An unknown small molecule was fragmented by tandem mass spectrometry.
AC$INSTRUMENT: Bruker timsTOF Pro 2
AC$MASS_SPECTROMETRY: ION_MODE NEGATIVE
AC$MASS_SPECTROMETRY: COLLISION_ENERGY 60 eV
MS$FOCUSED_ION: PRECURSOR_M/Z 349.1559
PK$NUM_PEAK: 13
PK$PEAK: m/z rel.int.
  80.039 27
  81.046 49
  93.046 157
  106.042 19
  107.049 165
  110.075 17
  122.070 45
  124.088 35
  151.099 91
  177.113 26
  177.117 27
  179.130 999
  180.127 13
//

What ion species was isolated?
[M+Cl]-
Proposed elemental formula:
C16H22N6O
What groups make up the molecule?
tertiary amine, urea, pyridine, piperazine, imidazole
Canonical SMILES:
C(C)N1CCN(C(=O)Nc2cncc(C)c2)CC1c1ncc[nH]1
